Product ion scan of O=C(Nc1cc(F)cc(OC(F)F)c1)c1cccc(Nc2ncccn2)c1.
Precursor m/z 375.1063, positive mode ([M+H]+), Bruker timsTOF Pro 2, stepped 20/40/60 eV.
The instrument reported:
[92.0496,0.03]|[102.0342,0.03]|[116.0494,0.03]|[143.0611,0.10]|[144.0583,0.03]|[169.0641,0.03]
[170.0720,1.00]|[172.0863,0.06]|[198.0668,0.75]|[237.0464,0.02]|[289.0887,0.03]|[307.0983,0.07]
[335.0936,0.05]|[355.0998,0.02]|[375.1064,0.55]
Collision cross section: 186.9
